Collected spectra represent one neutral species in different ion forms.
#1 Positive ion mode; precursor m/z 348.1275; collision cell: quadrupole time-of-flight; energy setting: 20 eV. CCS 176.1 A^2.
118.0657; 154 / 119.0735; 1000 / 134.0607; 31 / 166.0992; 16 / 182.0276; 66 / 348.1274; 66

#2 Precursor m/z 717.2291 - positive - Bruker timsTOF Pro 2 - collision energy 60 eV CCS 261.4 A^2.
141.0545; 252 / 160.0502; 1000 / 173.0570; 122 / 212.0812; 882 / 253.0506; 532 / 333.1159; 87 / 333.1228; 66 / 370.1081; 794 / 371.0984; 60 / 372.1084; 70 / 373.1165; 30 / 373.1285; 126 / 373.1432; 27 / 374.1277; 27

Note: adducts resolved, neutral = 347.1202 from 348.1275 as [M+H]+, 347.1199 from 717.2291 as [2M+Na]+.
Question: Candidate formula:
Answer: C18H21NO4S
Question: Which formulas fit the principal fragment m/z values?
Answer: from the [M+H]+ precursor, 182.0276 C8H8NO2S+, 119.0735 C8H9N+, 118.0657 C8H8N+
Question: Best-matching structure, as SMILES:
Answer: CCOc1ccc(OCC)c(S(=O)(=O)N2CCc3ccccc32)c1
